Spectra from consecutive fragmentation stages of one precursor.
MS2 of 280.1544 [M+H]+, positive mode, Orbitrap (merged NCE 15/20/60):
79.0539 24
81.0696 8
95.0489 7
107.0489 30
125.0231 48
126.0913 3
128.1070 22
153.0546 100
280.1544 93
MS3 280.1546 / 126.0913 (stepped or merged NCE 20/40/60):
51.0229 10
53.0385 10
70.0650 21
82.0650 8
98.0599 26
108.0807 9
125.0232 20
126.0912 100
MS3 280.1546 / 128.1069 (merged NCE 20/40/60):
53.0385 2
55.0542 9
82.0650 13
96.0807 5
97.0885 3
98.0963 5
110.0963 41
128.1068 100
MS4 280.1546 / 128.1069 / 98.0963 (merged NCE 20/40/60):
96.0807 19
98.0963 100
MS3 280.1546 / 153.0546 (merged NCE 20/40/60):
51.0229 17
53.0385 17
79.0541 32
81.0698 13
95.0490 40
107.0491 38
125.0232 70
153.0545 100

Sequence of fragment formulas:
C15H22NO4+, minus C8H10O3 gives C7H12NO+
C15H22NO4+, minus C8H8O3 gives C7H14NO+, minus CH2O gives C6H12N+
C15H22NO4+, minus C7H13NO gives C8H9O3+
formula	C15H21NO4
smiles	CCc1oc(C(=O)O)cc1CN1CCCC2OCCC21
